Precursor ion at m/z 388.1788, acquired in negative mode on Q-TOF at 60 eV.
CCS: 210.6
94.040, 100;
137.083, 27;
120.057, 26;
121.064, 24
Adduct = [M+HCOO]-
Neutral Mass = 343.1808
Formula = C18H22FN5O
Fragments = 137.083 C6H9N4-; 120.057 C6H6N3-; 94.040 C4H4N3-
Smiles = Cc1ccc(C(C)NC(=O)N2CCN(c3cccnn3)CC2)cc1F
